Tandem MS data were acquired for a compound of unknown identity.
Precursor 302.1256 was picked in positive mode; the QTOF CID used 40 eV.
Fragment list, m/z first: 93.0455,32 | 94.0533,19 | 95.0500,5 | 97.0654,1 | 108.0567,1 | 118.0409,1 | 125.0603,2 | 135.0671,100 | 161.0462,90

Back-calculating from [M+H]+, 302.1256 - 1.0073 yields a neutral mass of 301.1183 Da.
Candidates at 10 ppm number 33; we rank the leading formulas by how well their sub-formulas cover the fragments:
C12H20N3O4P -2.7 ppm, 100%
C14H15N5O3 +2.8 ppm, 100%
C13H20ClN3O3 -3.3 ppm, 100%
C9H13F2N9O -9.3 ppm, 100%
Rather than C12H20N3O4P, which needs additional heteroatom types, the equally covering C14H15N5O3 is selected (+2.8 ppm, RDBE 10).
Annotated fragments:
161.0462 C7H5N4O+, loss of C7H11NO2
135.0671 C6H7N4+, loss of C8H9NO3
95.0500 C6H7O+, loss of C8H9N5O2
94.0533 C5H6N2+, loss of C9H10N3O3
93.0455 C5H5N2+, loss of C9H11N3O3
Substructures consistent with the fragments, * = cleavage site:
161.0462 *C(=O)Nc1nnc2ccccn12
135.0671 *Nc1nnc2ccccn12
95.0500 *CC(*)c1ccco1
Verdict: o1cccc1C(COC)NC(=O)Nc1nnc2ccccn12 (formula C14H15N5O3).
